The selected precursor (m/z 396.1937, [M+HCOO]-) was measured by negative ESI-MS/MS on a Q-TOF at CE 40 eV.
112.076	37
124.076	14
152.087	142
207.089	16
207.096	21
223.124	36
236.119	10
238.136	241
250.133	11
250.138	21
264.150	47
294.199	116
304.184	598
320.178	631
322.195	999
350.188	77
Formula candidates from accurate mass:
C14H25N9S (+0.4 ppm), C18H26FN3O3 (-0.9 ppm), C16H26ClN7 (+4.8 ppm), C16H31FNO4P (-5.6 ppm), C26H25N (-9.1 ppm); 32 CHNOPSFCl formulas within 10 ppm
Anyone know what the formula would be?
C18H26FN3O3
What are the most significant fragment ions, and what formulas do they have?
350.188 C18H25FN3O3-; 322.195 C17H25FN3O2-; 320.178 C17H23FN3O2-; 304.184 C17H23FN3O-; 294.199 C16H25FN3O-; 238.136 C12H17FN3O-; 152.087 C9H11FN-; 112.076 C6H10NO-
Does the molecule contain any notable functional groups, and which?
amide, lactam, alcohol, tertiary amine, benzene ring, aryl fluoride
Please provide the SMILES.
CN(C)Cc1cc(CNC(=O)CN2CCCCC(O)C2=O)ccc1F
Record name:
N-({3-[(dimethylamino)methyl]-4-fluorophenyl}methyl)-2-(3-hydroxy-2-oxoazepan-1-yl)acetamide
